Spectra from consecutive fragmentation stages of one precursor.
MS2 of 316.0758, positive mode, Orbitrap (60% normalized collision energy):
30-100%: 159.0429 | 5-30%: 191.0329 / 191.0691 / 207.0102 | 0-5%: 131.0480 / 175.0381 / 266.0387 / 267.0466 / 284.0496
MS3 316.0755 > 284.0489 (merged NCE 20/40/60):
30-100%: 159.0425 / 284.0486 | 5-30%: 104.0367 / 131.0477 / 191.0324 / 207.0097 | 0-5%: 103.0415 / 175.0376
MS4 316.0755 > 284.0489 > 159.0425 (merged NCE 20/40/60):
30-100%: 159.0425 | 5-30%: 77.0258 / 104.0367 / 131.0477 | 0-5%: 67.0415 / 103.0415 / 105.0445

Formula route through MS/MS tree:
C15H14N3O3S+ -(CH4O)-> C14H10N3O2S+ -(C6H5OS)-> C8H5N3O+
Adduct: [M+H]+
Formula: C15H13N3O3S
Smiles: COC(=O)Nc1nc2ccc([S+]([O-])c3ccccc3)cc2[nH]1
